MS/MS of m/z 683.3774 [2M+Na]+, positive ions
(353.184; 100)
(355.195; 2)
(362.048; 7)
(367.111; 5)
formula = C19H26N2O3
fragments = 353.184 C19H26N2NaO3+
instrument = Bruker timsTOF Pro 2
collision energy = 20/40/60 eV combined
ccs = 252.2
